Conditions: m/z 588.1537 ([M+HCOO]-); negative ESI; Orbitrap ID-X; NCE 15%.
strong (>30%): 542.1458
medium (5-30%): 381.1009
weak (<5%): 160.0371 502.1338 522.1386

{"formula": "C26H24F3N5O3S", "fragments": "542.1458 C26H23F3N5O3S-", "groups": "sulfonamide; urea; benzene ring; pyrazole; trifluoromethyl", "smiles": "NS(=O)(=O)c1ccc(-n2nc(CCCNC(=O)Nc3ccc(C(F)(F)F)cc3)cc2-c2ccccc2)cc1", "name": "PTUPB"}
